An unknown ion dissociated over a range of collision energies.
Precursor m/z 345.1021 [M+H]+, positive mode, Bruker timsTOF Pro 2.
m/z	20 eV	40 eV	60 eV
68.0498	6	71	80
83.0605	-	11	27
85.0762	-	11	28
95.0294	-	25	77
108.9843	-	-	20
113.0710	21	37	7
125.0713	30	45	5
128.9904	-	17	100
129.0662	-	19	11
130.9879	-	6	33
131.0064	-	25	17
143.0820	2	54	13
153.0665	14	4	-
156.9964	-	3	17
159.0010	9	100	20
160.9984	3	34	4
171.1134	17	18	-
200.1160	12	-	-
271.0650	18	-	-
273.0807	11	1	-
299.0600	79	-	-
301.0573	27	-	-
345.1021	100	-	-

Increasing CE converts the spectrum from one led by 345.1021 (C15H19ClFN2O4+) to one led by 128.9904 (C6H3ClF+).
1. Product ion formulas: 299.0600 C13H13ClFN2O3+; 273.0807 C12H15ClFN2O2+; 271.0650 C12H13ClFN2O2+; 200.1160 C9H16N2O3+; 171.1134 C8H15N2O2+; 159.0010 C7H5ClFO+; 143.0820 C6H11N2O2+; 131.0064 C6H5ClF+
2. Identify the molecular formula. C15H18ClFN2O4
3. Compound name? ethyl 4-[2-(2-chloro-4-fluorophenoxy)acetyl]piperazine-1-carboxylate
4. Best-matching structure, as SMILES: CCOC(=O)N1CCN(C(=O)COc2ccc(F)cc2Cl)CC1
